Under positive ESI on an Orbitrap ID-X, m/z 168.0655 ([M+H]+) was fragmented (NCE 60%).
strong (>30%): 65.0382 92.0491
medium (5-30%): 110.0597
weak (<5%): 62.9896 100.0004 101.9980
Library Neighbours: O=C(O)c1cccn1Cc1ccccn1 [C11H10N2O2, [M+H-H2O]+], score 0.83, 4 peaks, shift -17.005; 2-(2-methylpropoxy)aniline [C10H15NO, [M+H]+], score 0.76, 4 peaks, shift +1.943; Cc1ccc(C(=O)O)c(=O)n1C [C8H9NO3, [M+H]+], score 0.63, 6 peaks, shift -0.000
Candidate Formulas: C8H9NO3 (-0.1 ppm), C6H11F2NS (+1.2 ppm)
Formula: C8H9NO3
Smiles: COc1cc(C)cnc1C(=O)O
